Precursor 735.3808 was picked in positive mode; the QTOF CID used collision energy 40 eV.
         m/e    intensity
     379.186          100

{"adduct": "[2M+Na]+", "neutral_mass": "356.1961", "formula": "C18H24N6O2", "fragments": "379.186 C18H24N6NaO2+"}
